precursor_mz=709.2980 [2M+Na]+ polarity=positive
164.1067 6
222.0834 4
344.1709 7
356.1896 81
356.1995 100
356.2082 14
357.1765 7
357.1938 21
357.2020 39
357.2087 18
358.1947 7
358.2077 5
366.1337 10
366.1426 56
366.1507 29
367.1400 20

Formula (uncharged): C18H21N3O4
Groups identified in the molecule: amide; benzene ring; pyrrolidine; pyrimidine
What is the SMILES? CCOc1ccc(C2CCCN2C(=O)Cn2ccc(=O)[nH]c2=O)cc1
Proposed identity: 1-{2-[2-(4-ethoxyphenyl)pyrrolidin-1-yl]-2-oxoethyl}-1,2,3,4-tetrahydropyrimidine-2,4-dione
MS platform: Bruker timsTOF Pro 2
CE: 40 eV
CCS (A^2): 257.9
